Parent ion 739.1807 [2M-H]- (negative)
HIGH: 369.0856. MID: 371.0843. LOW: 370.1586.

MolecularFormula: C16H19ClN2O6. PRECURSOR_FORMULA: C32H37Cl2N4O12-. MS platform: Bruker timsTOF Pro 2. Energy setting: 20 eV. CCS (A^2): 250.1.
